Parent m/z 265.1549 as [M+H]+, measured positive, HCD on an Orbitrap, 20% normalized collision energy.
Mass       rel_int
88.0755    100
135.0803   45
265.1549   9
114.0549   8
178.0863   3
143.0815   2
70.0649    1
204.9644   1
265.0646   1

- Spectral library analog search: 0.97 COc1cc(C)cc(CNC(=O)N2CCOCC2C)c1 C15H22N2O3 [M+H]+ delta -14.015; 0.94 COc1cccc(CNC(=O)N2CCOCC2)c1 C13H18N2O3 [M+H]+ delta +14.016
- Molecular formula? C14H20N2O3
- What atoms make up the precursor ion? C14H21N2O3+
- Compound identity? N-[(3-methoxy-5-methylphenyl)methyl]morpholine-4-carboxamide
- Structure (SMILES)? COc1cc(C)cc(CNC(=O)N2CCOCC2)c1
